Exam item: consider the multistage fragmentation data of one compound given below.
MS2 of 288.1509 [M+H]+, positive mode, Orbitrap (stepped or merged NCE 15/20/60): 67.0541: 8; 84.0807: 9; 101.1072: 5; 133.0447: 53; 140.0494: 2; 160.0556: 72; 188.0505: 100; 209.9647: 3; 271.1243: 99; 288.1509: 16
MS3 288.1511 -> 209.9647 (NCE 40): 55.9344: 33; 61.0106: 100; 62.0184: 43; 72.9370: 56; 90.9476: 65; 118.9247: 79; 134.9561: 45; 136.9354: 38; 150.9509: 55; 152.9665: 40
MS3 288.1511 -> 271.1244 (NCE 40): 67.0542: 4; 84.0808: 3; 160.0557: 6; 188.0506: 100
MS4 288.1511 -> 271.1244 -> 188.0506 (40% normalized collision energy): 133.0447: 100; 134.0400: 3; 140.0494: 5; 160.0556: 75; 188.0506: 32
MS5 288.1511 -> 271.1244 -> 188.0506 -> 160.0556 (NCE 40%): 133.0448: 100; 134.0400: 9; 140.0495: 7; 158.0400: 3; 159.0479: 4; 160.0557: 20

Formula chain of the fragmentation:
C16H19FN3O+ -(H3N)-> C16H16FN2O+ -(C5H9N)-> C11H7FNO+ -(CO)-> C10H7FN+
Formula: C16H18FN3O
Suggested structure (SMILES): NC(CNC(=O)c1c[nH]cc1-c1ccc(F)cc1)C1CC1
